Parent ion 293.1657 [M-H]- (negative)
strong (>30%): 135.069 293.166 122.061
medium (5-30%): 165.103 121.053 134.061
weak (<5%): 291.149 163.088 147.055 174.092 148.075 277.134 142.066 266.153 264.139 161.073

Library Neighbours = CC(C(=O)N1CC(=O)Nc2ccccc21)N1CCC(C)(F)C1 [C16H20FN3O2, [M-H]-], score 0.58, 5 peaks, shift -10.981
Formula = C19H22N2O
Fragments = 165.103 C9H13N2O-, 163.088 C9H11N2O-, 147.055 C8H7N2O-, 135.069 C8H9NO-, 134.061 C8H8NO-, 122.061 C7H8NO-, 121.053 C7H7NO-
Smiles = C#CCC(NCc1ncc(C)c(OC)c1C)c1ccccc1
Instrument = Bruker timsTOF Pro 2
Collision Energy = stepped 20/40/60 eV
Ccs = 197.6
